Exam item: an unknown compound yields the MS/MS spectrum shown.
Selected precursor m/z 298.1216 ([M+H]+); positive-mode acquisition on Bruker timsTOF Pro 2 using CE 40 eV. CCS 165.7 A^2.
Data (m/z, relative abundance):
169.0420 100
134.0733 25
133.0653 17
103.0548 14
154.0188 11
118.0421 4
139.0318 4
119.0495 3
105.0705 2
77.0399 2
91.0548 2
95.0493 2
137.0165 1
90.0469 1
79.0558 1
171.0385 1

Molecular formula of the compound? C15H20ClNO3. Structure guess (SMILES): COc1ccc(CCNC(=O)C2(O)CCCC2)c(Cl)c1.
